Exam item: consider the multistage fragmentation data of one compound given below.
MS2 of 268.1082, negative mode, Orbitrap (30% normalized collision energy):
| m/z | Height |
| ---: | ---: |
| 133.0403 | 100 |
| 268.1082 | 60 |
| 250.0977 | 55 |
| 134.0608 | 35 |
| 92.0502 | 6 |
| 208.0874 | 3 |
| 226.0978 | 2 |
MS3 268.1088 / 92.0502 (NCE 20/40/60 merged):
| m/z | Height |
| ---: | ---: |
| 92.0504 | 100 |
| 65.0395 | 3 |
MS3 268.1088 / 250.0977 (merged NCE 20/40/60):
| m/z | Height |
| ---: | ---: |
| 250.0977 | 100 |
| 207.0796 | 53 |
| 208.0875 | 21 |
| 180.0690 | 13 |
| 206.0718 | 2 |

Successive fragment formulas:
C15H14N3O2-, minus C9H8N2O2 gives C6H6N-
C15H14N3O2-, minus H2O gives C15H12N3O-
Question: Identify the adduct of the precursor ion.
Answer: [M-H]-
Question: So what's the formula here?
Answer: C15H15N3O2
Question: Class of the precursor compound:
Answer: Anilides
Question: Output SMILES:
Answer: CC(=O)Nc1ccc(C(=O)Nc2ccccc2N)cc1
Question: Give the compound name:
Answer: Tacedinaline
